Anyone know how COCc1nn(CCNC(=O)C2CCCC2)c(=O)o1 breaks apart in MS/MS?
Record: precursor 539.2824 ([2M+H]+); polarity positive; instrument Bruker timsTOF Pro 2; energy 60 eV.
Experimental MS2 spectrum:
large [above 30% of base peak]: 174.088 [C6H12N3O3+], 174.092. medium [5-30%]: 97.064 [C6H9O+].
CCS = 222.9
